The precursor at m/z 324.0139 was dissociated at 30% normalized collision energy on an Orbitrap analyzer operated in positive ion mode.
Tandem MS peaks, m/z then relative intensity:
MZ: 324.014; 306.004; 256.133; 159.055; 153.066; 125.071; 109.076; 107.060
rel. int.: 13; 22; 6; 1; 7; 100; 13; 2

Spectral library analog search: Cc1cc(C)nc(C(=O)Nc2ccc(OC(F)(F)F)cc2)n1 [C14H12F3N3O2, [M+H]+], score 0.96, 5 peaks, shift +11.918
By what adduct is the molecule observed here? [M+H]+
Assigned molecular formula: C13H11BrFN3O
What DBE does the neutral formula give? 9
Structure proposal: Cc1cc(C)nc(C(=O)Nc2ccc(Br)cc2F)n1
